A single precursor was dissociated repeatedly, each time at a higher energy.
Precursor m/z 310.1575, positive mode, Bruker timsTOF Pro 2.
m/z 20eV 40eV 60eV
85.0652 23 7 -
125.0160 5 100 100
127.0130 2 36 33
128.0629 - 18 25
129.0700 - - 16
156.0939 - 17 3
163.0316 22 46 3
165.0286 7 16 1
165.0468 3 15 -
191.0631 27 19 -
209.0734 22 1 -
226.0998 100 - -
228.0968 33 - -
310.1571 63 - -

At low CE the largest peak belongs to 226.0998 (C12H17ClNO+); by high CE, 125.0160 (C7H6Cl+) is largest.
1. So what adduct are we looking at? [M+H]+
2. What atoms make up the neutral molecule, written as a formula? C17H24ClNO2
3. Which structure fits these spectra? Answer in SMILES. C1COCCC1(CNC(=O)CC(C)C)c1ccc(Cl)cc1
